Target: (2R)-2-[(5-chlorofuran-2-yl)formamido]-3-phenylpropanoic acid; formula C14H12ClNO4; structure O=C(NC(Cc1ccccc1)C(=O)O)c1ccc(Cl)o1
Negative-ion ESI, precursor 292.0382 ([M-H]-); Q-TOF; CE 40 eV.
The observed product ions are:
65.0039 [47]
91.0566 [6]
92.9980 [100]
100.9819 [11]
118.0669 [7]
119.0488 [16]
120.0086 [12]
212.0702 [35]
